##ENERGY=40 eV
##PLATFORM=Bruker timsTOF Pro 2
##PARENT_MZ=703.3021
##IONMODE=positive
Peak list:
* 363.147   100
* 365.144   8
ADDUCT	[2M+Na]+
FORMULA	C15H24N4O3S
PRECURSOR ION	C30H48N8NaO6S2+
